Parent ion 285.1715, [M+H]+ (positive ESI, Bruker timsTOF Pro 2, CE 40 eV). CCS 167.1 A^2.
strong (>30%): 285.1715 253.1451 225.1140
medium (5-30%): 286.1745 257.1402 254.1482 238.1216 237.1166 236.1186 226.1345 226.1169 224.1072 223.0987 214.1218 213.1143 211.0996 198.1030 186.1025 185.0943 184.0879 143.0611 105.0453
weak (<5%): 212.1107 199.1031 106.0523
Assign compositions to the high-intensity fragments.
253.1451 C15H17N4+; 236.1186 C15H14N3+; 225.1140 C13H13N4+; 223.0987 C13H11N4+; 213.1143 C12H13N4+; 184.0879 C11H10N3+; 143.0611 C9H7N2+; 105.0453 C6H5N2+
Can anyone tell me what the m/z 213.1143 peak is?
C12H13N4+
Which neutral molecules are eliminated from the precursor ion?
CH4O (methanol) to 253.1451
Formula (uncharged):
C16H20N4O
Rings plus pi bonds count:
9
Suggested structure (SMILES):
COC1CCN(c2nc(-c3ccccn3)nc(C)c2C)C1
